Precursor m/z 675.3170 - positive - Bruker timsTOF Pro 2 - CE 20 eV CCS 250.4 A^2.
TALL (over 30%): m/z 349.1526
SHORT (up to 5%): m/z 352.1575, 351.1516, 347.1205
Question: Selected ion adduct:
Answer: [2M+Na]+
Question: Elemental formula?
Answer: C19H22N2O3
Question: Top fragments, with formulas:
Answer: 349.1526 C19H22N2NaO3+
